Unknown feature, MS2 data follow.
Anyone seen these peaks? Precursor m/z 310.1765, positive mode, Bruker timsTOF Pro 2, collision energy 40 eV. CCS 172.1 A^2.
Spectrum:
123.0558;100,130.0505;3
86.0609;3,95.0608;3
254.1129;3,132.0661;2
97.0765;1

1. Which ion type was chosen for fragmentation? [M+H]+
2. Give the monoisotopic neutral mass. 309.1689
3. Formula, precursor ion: C15H24N3O4+
4. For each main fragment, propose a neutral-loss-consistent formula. 130.0505 C5H8NO3+; 123.0558 C6H7N2O+; 86.0609 C4H8NO+
5. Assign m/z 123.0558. C6H7N2O+
6. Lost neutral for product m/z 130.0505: C10H16N2O
7. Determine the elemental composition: C15H23N3O4
8. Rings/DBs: 6
9. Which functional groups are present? carboxylic acid; amide; morpholine; pyrazole
10. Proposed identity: 4-(1-tert-butyl-5-ethyl-1H-pyrazole-4-carbonyl)morpholine-2-carboxylic acid
11. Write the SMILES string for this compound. CCc1c(C(=O)N2CCOC(C(=O)O)C2)cnn1C(C)(C)C
